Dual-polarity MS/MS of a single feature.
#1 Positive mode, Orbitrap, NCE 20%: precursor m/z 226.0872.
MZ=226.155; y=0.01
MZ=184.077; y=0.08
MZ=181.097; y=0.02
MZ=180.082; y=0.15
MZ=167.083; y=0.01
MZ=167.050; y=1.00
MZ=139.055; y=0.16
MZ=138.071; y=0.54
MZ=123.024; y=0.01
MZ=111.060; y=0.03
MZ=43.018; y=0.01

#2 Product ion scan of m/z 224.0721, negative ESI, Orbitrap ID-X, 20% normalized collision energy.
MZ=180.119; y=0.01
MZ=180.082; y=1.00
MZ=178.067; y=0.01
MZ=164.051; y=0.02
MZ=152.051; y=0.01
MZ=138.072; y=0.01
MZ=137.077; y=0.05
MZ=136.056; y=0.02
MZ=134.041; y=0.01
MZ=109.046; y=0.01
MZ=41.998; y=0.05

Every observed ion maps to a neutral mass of 225.0799 from 226.0872 as [M+H]+, 225.0794 from 224.0721 as [M-H]-.
Formula	C11H12FNO3
Fragments	from the [M-H]- precursor, 180.082 C10H11FNO-, 41.998 CNO-
Smiles	CC(=O)NC(C(=O)O)c1ccc(F)c(C)c1
